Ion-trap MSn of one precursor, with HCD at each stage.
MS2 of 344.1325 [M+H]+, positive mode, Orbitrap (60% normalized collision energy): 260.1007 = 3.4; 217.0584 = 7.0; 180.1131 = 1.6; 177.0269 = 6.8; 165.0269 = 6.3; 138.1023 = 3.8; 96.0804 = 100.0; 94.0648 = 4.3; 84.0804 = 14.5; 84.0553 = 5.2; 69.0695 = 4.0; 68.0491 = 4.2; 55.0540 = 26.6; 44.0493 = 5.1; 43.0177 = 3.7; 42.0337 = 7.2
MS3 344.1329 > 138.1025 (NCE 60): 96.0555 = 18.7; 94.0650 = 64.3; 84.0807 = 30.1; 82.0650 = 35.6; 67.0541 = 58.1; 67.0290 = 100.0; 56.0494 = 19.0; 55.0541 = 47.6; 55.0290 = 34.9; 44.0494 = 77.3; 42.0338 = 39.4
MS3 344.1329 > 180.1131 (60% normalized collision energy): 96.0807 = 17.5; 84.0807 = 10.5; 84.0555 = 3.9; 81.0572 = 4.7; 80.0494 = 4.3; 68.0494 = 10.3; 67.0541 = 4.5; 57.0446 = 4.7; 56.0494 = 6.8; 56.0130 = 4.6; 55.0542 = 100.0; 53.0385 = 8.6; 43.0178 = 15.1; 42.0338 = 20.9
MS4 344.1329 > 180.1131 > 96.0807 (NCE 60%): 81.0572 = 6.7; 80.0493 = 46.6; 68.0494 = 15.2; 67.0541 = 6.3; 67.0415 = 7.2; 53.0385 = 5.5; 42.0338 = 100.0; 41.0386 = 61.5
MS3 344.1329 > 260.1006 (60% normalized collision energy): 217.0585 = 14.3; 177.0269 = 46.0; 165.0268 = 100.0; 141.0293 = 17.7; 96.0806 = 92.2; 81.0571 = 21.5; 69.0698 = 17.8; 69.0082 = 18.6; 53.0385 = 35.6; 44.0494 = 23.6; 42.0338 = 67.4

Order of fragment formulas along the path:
C14H17F3N5O2+ -(C7H5F3N2O2)-> C7H12N3+
C14H17F3N5O2+ -(C5H3F3N2O)-> C9H14N3O+ -(C3H4N2O)-> C6H10N+
C14H17F3N5O2+ -(C3H4N2O)-> C11H13F3N3O+
Proposed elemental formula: C14H16F3N5O2. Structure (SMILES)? Cc1nc(CN2CCC(Oc3nccc(C(F)(F)F)n3)CC2)no1.
